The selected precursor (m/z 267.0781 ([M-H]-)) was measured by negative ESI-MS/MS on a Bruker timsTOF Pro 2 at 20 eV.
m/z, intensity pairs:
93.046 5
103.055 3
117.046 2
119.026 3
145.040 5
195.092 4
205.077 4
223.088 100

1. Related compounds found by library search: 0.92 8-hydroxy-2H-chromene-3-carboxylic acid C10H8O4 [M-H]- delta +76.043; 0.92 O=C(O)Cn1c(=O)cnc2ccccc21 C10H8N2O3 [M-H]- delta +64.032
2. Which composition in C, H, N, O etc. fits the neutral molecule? C15H12N2O3
3. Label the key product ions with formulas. 223.088 C14H11N2O-; 205.077 C14H9N2-; 195.092 C13H11N2-; 145.040 C8H5N2O-; 119.026 C6H3N2O-; 93.046 C5H5N2-
4. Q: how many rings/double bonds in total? 11
5. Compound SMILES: O=C1OC(C(=O)Nc2cccnc2)Cc2ccccc21
